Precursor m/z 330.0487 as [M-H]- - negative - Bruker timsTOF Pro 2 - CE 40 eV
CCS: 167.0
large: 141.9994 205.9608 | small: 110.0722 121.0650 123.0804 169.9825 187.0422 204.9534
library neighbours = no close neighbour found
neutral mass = 331.0558
candidate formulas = C13H15ClFN3O2S (+0.7 ppm), C18H15Cl2NO (+8.8 ppm), C11H19Cl2NO6 (-9.0 ppm); 83 CHNOPSFCl formulas within 10 ppm
formula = C13H15ClFN3O2S
smiles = CCc1nnc(CS(=O)(=O)Cc2ccc(F)cc2Cl)n1C
